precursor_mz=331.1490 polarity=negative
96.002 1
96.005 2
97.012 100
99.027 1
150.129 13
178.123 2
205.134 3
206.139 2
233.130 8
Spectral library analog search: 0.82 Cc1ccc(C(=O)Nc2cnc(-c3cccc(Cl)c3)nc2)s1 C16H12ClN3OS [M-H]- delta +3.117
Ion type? [M-H]-
How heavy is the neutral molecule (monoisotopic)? 332.1558
Chemical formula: C18H24N2O2S
Which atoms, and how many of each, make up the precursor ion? C18H23N2O2S-
Substructures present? amide, thiophene
Enter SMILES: s1c(C)ccc1C(=O)NCC(=O)NC12CC3CC(CC(C3)C1)C2
Exam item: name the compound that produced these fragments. N-(adamantan-1-yl)-2-[(5-methylthiophen-2-yl)formamido]acetamide
Which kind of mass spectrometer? Bruker timsTOF Pro 2
Which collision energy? 60 eV
CCS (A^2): 188.3
